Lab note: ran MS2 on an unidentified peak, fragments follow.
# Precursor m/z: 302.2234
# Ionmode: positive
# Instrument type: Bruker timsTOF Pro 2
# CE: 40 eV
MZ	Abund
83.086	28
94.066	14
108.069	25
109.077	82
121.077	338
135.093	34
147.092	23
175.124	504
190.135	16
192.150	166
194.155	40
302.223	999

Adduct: [M+H]+
Formula: C18H27N3O
Smiles: Cc1cc(N2CCC(NC(=O)CC3CCCC3)CC2)ccn1
Name: 2-cyclopentyl-N-[1-(2-methylpyridin-4-yl)piperidin-4-yl]acetamide
